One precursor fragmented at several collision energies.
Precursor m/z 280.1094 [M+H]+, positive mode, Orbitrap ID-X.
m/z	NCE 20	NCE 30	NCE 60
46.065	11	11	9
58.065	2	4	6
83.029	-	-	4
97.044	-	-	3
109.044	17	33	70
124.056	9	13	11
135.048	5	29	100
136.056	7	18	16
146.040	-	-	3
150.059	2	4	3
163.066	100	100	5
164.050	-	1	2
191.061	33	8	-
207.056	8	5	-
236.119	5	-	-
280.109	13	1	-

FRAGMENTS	191.061 C10H8FN2O+, 163.066 C9H8FN2+, 109.044 C7H6F+, 46.065 C2H8N+
FORMULA	C13H14FN3O3
SMILES	CN(C)C(=O)Cn1c(Cc2ccc(F)cc2)noc1=O
